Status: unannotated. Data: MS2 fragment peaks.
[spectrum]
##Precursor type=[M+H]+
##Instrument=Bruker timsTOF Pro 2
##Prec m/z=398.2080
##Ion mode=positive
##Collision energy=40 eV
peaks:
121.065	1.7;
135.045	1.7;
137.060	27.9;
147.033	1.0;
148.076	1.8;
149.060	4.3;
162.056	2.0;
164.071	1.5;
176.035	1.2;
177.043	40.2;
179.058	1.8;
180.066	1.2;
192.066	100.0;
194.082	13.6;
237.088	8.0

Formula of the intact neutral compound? C22H27N3O4. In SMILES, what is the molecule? COc1cc(CNC(=O)N2CC(C)(C)C2c2ccccc2)ccc1OCC(N)=O.
